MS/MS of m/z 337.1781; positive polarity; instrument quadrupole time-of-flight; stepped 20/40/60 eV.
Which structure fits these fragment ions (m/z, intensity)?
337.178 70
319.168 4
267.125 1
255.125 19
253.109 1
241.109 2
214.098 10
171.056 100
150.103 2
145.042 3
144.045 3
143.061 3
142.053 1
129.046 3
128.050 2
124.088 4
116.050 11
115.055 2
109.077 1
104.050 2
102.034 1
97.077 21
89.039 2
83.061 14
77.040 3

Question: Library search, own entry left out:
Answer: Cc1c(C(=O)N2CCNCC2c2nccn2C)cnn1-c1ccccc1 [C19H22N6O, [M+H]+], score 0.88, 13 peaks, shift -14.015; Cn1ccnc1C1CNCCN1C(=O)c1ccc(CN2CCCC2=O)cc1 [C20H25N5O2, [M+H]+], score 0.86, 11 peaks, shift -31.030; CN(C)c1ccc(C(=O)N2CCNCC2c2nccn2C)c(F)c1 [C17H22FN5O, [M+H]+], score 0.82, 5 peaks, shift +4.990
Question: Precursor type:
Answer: [M+H]+
Question: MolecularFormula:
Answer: C18H20N6O
Question: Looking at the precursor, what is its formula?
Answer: C18H21N6O+
Question: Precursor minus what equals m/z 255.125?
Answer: C4H6N2
Question: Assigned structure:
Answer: O=C(c1cnn(-c2ccccc2)c1)N1CCNCC1c1nccn1C
